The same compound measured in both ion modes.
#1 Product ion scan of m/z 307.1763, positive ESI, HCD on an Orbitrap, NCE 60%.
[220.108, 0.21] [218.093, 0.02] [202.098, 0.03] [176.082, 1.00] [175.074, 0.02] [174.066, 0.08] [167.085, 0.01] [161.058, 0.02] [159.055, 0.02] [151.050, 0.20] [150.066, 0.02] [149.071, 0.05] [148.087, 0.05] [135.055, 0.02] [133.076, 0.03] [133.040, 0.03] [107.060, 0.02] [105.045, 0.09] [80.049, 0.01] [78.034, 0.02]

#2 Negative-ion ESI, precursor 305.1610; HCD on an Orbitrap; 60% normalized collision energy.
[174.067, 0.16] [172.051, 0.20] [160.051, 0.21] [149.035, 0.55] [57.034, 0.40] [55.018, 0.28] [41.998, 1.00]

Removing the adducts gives 306.1690 from 307.1763 as [M+H]+; 306.1683 from 305.1610 as [M-H]-.
FORMULA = C15H22N4O3
FRAGMENTS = from the [M+H]+ precursor, 220.108 C11H14N3O2+; 176.082 C9H10N3O+; 174.066 C9H8N3O+; 148.087 C8H10N3+; 105.045 C6H5N2+
SMILES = Cc1nc(N2CCOCC2)ccc1NC(=O)N1CC(CO)C1
